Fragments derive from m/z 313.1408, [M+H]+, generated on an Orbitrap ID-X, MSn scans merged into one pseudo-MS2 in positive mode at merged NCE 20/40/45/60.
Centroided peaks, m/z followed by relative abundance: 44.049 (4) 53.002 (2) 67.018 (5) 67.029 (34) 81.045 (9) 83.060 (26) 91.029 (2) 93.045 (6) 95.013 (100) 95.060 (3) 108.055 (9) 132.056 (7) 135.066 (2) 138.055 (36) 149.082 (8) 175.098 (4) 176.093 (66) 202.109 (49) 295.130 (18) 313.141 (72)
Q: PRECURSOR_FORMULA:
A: C15H17N6O2+
Q: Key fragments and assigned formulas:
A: 295.130 C15H15N6O+; 202.109 C10H12N5+; 176.093 C8H10N5+; 138.055 C7H8NO2+; 108.055 C5H6N3+; 95.013 C5H3O2+; 83.060 C4H7N2+; 67.029 C3H3N2+
Q: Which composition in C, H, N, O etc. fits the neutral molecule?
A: C15H16N6O2
Q: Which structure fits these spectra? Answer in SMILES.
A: Cc1nccn1-c1cc(NCCNC(=O)c2ccco2)ncn1
